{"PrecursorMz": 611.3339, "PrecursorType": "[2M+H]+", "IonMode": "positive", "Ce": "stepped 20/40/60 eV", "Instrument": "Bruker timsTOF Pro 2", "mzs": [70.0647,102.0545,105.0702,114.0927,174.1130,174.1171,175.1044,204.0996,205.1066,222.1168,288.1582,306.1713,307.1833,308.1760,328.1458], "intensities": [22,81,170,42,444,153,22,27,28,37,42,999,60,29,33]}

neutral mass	305.1627
formula	C17H23NO4
fragments	306.1713 C17H24NO4+, 174.1130 C8H16NO3+, 105.0702 C8H9+
smiles	Cc1ccccc1CC(=O)N(CCC(=O)O)C1CCOCC1
